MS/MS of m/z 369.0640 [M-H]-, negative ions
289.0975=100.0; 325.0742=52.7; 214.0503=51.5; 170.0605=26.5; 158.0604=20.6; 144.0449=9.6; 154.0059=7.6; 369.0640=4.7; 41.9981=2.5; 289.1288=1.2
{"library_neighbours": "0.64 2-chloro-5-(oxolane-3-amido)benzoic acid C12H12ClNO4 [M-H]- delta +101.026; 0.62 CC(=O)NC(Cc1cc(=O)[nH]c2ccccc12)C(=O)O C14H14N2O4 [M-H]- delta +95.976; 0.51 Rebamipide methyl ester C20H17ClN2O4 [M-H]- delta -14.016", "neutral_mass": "370.0720", "candidate_formulas": "C15H13F3N4O2S (+0.4 ppm), C23H9F3N2 (-1.4 ppm), C19H15ClN2O4 (-2.0 ppm), C12H20ClF4O4P (-3.0 ppm), C9H16Cl2F4N6O (+3.8 ppm); 79 CHNOPSFCl formulas within 5 ppm", "formula": "C19H15ClN2O4", "fragments": "325.0742 C18H14ClN2O2-; 289.0975 C18H13N2O2-; 214.0503 C12H8NO3-; 170.0605 C11H8NO-; 158.0604 C10H8NO-; 154.0059 C7H5ClNO-; 144.0449 C9H6NO-", "smiles": "O=C(NC(Cc1cc(=O)[nH]c2ccccc12)C(=O)O)c1ccccc1Cl", "instrument": "Orbitrap ID-X", "collision_energy": "20% (normalized)"}
